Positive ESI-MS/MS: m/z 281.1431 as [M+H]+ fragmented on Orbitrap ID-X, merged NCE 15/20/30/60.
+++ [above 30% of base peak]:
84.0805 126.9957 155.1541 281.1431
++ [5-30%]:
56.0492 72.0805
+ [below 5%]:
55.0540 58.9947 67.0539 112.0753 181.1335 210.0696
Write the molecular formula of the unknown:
C13H20N4OS
Assigned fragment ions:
155.1541 C9H19N2+; 126.9957 C4H3N2OS+; 84.0805 C5H10N+; 72.0805 C4H10N+; 56.0492 C3H6N+
Which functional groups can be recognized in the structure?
tertiary amine; urea; pyrrolidine; thiazole
Translate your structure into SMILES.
s1ccnc1NC(=O)N1CCCC1CN1CCCC1
